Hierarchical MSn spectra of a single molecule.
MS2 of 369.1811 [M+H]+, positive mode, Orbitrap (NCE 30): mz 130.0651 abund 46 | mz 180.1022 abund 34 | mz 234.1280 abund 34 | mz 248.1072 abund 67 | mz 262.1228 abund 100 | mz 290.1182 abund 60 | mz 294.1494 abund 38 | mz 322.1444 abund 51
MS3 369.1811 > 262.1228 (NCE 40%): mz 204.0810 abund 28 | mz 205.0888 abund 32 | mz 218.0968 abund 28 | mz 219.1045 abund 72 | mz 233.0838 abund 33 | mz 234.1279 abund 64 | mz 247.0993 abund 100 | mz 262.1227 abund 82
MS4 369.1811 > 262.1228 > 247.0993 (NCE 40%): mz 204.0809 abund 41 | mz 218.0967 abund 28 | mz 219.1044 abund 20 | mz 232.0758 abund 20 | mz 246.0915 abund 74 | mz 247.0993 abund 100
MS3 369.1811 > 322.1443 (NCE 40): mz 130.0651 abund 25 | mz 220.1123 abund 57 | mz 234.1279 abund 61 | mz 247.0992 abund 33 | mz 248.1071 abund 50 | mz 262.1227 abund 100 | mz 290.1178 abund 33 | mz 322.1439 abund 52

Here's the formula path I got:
C21H25N2O4+ -(C3H9NO3)-> C18H16NO+ -(CH3)-> C17H13NO+
C21H25N2O4+ -(CH5NO)-> C20H20NO3+
FORMULA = C21H24N2O4
SMILES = CC=C1C[N+](C)([O-])C2Cc3c([nH]c4ccccc34)C(=O)CC1C2C(=O)OC
